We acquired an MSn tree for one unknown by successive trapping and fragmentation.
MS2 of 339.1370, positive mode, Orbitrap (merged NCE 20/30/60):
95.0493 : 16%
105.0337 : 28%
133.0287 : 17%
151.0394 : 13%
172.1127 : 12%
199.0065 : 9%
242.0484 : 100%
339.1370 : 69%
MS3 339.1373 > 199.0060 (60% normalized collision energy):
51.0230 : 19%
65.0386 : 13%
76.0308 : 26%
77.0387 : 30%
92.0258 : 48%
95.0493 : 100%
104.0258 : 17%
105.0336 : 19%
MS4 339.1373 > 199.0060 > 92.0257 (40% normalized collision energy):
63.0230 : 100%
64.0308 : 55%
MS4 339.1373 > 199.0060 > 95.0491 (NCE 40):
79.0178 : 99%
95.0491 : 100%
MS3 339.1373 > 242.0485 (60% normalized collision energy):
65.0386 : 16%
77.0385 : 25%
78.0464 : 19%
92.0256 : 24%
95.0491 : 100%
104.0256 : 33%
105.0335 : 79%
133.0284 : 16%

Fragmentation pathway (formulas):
C16H23N2O4S+ -(C8H16N2)-> C8H7O4S+ -(C2H3O3S)-> C6H4O+
C16H23N2O4S+ -(C8H16N2)-> C8H7O4S+ -(C2O3S)-> C6H7O+
C16H23N2O4S+ -(C6H11N)-> C10H12NO4S+
What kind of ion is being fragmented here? [M+H]+
What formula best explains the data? C16H22N2O4S
Which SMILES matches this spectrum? C=C1CCN(C(=O)c2ccc(OC)c(S(=O)(=O)N(C)C)c2)CC1
